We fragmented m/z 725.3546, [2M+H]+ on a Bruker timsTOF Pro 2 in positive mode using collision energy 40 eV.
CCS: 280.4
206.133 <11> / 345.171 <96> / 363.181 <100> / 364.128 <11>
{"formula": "C21H22N4O2", "fragments": "363.181 C21H23N4O2+, 345.171 C21H21N4O+", "groups": "amide, benzene ring, pyrazole", "smiles": "CCCC(=O)Nc1cccc(NC(=O)c2cnn(-c3ccccc3)c2)c1C"}
